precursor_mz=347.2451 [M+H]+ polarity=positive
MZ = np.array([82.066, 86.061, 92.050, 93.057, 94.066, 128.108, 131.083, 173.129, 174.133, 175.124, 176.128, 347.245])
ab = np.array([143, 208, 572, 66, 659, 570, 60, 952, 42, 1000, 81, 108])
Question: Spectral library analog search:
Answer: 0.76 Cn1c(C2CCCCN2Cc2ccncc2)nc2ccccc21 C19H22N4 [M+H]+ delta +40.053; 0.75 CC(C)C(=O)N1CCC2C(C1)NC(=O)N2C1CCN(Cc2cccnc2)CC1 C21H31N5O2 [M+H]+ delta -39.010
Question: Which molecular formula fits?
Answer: C19H30N4O2
Question: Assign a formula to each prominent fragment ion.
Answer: 175.124 C11H15N2+, 173.129 C8H17N2O2+, 128.108 C7H14NO+, 94.066 C6H8N+, 92.050 C6H6N+
Question: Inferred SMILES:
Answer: CC(C)N1CCOC(C(=O)NC2CCN(Cc3cccnc3)CC2)C1
Question: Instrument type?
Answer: Bruker timsTOF Pro 2
Question: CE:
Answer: 40 eV
Question: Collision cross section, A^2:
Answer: 189.7
